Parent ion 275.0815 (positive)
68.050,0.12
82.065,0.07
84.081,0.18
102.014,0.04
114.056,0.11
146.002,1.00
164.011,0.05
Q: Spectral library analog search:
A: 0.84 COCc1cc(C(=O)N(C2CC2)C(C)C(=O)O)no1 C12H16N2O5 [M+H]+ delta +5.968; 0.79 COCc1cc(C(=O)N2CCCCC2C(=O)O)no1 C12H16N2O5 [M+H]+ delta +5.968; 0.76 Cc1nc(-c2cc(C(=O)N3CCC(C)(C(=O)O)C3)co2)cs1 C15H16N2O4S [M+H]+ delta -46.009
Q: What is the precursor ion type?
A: [M+H]+
Q: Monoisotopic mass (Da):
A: 274.0736
Q: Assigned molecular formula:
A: C9H14N4O4S
Q: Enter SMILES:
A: Cn1ncc(S(=O)(=O)N(CC(=O)O)CC2CC2)n1
Q: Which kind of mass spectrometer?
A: Bruker timsTOF Pro 2
Q: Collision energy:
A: 60 eV
Q: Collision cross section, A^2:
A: 155.5
